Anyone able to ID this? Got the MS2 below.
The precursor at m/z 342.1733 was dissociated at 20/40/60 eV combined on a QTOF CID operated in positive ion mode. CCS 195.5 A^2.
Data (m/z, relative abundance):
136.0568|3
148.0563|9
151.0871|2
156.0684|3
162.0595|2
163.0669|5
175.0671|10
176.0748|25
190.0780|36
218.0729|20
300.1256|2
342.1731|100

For [M+H]+ the neutral molecule weighs 342.1733 - 1.0073 = 341.1660.
Considering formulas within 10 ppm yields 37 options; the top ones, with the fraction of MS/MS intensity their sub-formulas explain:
C15H21F2N5O2 -0.9 ppm, 81%
C12H28ClN5O2S +2.3 ppm, 84%
C16H25FN3O2P -2.4 ppm, 81%
C18H20FN5O +2.4 ppm, 96%
C15H24FN5OS -7.4 ppm, 79%
On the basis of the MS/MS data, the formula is C18H20FN5O (+2.4 ppm; 11 rings and double bonds).
Can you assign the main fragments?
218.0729 C11H9FN3O+, loss of C7H12N2
190.0780 C10H9FN3+, loss of C8H12N2O
176.0748 C10H9FN2+, loss of C8H12N3O
175.0671 C10H8FN2+, loss of C8H13N3O
163.0669 C9H8FN2+, loss of C9H13N3O
Substructures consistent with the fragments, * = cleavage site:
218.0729 *C(=O)NCc1ccc(-n2ccnc2)c(F)c1
190.0780 *NCc1ccc(-n2ccnc2)c(F)c1
176.0748 *Cc1ccc(-n2ccnc2)c(F)c1
175.0671 *Cc1ccc(-n2ccnc2)c(F)c1
This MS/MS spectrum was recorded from CC(C)c1[nH]nc(C)c1C(=O)NCc1ccc(-n2ccnc2)c(F)c1, which has the formula C18H20FN5O.
Positional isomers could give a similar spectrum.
